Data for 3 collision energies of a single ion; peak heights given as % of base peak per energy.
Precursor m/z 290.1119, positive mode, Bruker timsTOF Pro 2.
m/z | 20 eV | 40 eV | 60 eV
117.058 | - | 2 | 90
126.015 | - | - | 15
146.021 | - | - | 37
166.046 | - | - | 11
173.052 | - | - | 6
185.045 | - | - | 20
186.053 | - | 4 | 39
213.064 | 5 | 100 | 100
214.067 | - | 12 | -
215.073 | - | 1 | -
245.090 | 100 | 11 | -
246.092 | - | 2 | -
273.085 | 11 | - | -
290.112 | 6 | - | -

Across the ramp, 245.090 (C11H12F3N2O+) is the base peak at the low end and 213.064 (C10H8F3N2+) at the high end.
adduct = [M+H]+
formula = C12H14F3N3O2
smiles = COC1CC(C(N)=O)N(c2cc(C(F)(F)F)ccn2)C1
name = (2S,4S)-4-methoxy-1-[4-(trifluoromethyl)pyridin-2-yl]pyrrolidine-2-carboxamide
